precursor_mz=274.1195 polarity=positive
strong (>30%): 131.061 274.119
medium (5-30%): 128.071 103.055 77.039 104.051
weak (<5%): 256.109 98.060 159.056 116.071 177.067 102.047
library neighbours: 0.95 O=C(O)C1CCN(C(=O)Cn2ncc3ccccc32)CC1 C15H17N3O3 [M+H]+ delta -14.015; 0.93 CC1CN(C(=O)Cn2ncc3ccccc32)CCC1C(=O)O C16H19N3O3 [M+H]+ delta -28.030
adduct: [M+H]+
formula: C14H15N3O3
neutral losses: H2O (water) to 256.109
smiles: O=C(O)C1CCN(C(=O)Cn2ncc3ccccc32)C1
instrument: Bruker timsTOF Pro 2
collision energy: stepped 20/40/60 eV
ccs: 161.9
